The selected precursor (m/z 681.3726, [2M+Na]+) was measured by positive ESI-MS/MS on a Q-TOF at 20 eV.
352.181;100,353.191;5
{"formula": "C19H24FN3O"}
